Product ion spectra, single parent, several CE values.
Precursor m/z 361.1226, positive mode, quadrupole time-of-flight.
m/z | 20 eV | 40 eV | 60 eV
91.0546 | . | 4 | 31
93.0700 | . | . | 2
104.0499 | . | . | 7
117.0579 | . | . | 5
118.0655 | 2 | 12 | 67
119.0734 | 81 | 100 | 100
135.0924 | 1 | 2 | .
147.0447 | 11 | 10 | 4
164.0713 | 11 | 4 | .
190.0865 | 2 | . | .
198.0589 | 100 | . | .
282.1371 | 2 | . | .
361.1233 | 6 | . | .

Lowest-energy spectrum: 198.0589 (C9H12NO2S+) on top. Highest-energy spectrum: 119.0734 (C8H9N+) on top.
adduct	[M+H]+
fragments	198.0589 C9H12NO2S+, 164.0713 C9H10NO2+, 147.0447 C9H7O2+, 119.0734 C8H9N+, 118.0655 C8H8N+, 91.0546 C7H7+
formula	C18H20N2O4S
smiles	CC(NC(=O)c1ccc2c(c1)COC2)c1ccccc1NS(C)(=O)=O
